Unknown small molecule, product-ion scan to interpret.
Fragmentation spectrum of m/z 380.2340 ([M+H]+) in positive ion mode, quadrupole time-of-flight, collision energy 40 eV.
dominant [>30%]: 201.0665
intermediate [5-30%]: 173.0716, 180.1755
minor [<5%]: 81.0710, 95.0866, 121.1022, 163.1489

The [M+H]+ assignment implies a neutral mass of 380.2340 - 1.0073 = 379.2267 Da.
36 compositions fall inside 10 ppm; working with C23H29N3O2 (+2.0 ppm; RDBE 11).
Fragment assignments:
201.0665 C11H9N2O2+, loss of C12H21N
180.1755 C12H22N+, loss of C11H8N2O2
173.0716 C10H9N2O+, loss of C13H21NO
Annotation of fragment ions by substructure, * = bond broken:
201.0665 *C(=O)CCc1nc2ccccc2c(=O)[nH]1
180.1755 *N1CCCC1CC1CC2CCC1C2
173.0716 *CCc1nc2ccccc2c(=O)[nH]1
The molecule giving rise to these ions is O=C(CCc1nc2ccccc2c(=O)[nH]1)N1CCCC1CC1CC2CCC1C2 (C23H29N3O2).
